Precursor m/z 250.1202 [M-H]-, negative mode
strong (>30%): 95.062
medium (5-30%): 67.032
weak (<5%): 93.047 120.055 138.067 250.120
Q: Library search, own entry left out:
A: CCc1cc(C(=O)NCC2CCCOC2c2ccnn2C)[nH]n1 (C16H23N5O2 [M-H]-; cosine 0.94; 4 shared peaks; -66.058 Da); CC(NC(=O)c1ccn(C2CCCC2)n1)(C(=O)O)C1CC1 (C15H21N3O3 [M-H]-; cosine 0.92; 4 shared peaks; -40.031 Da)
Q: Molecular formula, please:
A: C12H17N3O3
Q: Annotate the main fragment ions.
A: 138.067 C6H8N3O-; 95.062 C5H7N2-; 67.032 C3H3N2-
Q: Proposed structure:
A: C1(C)(C(=O)O)CCN(C(=O)c2cnn(CC)c2)C1
Q: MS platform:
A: Bruker timsTOF Pro 2
Q: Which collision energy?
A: 40 eV
Q: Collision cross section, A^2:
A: 162.0
